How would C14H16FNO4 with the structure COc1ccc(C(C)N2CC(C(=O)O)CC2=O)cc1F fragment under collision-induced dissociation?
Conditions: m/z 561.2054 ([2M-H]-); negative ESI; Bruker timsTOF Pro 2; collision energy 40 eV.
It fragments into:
| m/z | rel. int. |
|---|---|
| 194.0621 | 2 |
| 236.1091 | 10 |
| 280.0987 | 100 |
